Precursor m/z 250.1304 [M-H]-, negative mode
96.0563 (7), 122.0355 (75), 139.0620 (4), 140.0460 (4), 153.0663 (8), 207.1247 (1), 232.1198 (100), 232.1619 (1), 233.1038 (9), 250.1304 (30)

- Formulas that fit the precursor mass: C6H18ClN9 (+1.2 ppm), C11H17N5O2 (-2.2 ppm), C10H21NO6 (+3.1 ppm); 4 CHNOPSFCl formulas within 5 ppm
- Predicted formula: C11H17N5O2
- Structure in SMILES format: Cc1nc(CC(=O)N2CCCCC2C(N)=O)n[nH]1
- MS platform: Orbitrap ID-X
- Which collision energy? NCE 20%
